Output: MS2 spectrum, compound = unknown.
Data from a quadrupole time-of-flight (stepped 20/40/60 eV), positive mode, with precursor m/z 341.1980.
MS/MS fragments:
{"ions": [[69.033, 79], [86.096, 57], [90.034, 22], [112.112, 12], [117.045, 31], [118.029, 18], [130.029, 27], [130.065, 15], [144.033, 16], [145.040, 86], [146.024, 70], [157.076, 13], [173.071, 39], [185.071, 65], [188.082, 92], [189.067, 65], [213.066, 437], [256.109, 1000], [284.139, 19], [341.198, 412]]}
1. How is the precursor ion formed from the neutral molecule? [M+H]+
2. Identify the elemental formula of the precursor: C19H25N4O2+
3. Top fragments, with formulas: 256.109 C14H14N3O2+, 213.066 C12H9N2O2+, 188.082 C10H10N3O+, 185.071 C11H9N2O+, 145.040 C8H5N2O+
4. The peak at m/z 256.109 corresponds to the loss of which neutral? C5H11N
5. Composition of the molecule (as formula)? C19H24N4O2
6. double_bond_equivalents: 10
7. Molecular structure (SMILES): CCN(CCNC(=O)c1cccc(-c2noc(C3CC3)n2)c1)C1CC1
